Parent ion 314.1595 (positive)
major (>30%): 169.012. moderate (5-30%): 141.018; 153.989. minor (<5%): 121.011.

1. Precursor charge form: [M+H]+
2. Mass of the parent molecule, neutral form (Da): 313.1512
3. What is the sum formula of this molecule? C16H24FNO2S
4. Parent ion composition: C16H25FNO2S+
5. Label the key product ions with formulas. 169.012 C8H6FOS+; 153.989 C7H3FOS+; 141.018 C7H6FS+
6. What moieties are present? amide; alcohol; thioether; benzene ring; aryl fluoride
7. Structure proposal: CSc1cccc(F)c1C(=O)NC(CO)CCC(C)(C)C
8. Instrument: Bruker timsTOF Pro 2
9. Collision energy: 40 eV
